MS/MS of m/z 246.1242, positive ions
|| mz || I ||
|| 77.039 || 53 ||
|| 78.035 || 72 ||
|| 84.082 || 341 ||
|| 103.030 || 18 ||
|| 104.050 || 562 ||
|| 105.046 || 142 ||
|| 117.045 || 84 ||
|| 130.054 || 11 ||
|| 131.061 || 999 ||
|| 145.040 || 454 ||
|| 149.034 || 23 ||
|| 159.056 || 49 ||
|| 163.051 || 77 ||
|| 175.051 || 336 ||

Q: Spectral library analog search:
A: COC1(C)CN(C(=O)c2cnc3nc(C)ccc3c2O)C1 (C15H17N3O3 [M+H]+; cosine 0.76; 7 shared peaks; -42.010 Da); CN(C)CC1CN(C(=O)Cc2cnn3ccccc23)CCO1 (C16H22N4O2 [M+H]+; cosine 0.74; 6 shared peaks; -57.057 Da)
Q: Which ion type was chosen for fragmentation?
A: [M+H]+
Q: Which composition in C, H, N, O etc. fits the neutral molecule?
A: C13H15N3O2
Q: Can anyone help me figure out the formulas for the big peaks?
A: 145.040 C8H5N2O+; 131.061 C8H7N2+; 84.082 C5H10N+
Q: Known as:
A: 2-(pyrrolidin-1-ylmethyl)imidazo[1,2-a]pyridine-8-carboxylic acid
Q: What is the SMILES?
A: O=C(O)c1cccn2cc(CN3CCCC3)nc12
Q: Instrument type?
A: Bruker timsTOF Pro 2
Q: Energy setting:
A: 40 eV
Q: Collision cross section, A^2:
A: 154.8
